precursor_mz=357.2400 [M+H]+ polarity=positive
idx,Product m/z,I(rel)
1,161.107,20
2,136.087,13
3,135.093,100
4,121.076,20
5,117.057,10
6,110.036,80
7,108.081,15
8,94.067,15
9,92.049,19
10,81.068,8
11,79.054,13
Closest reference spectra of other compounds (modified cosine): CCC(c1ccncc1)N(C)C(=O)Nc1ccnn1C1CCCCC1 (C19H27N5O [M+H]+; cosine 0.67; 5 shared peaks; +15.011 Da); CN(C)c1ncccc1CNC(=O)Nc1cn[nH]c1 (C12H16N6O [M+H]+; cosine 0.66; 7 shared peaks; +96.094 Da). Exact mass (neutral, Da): 356.2325. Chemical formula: C19H28N6O. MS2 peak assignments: 161.107 C10H13N2+; 121.076 C7H9N2+; 110.036 C4H4N3O+. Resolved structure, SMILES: Cc1ccnc(N2CCN(C(=O)Nc3ccn(CC(C)(C)C)n3)CC2)c1. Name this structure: N-[1-(2,2-dimethylpropyl)-1H-pyrazol-3-yl]-4-(4-methylpyridin-2-yl)piperazine-1-carboxamide. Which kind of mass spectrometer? Bruker timsTOF Pro 2. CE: 60 eV. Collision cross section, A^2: 265.2.
